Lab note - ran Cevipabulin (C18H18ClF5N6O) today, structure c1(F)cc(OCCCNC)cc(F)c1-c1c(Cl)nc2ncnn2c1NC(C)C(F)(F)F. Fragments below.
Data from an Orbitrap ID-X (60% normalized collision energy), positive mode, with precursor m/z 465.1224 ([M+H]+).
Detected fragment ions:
s (30-100%): 72.080 [C4H10N+] / 261.046
m (5-30%): 44.049 [C2H6N+] / 57.057 [C3H7N+] / 168.025 / 235.043 / 262.054 [C11H6F2N5O+] / 358.073
w (0-5%): 70.065 [C4H8N+] / 95.035
